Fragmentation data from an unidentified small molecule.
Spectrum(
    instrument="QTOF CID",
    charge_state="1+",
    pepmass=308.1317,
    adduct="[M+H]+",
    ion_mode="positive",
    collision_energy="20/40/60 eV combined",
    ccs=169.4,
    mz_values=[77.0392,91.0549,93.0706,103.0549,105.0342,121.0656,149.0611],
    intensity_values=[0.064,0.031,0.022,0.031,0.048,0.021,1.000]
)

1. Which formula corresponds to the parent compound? C16H21NO3S
2. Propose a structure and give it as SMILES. O=C(CSCc1cccc2c1OCCO2)NC1CCCC1
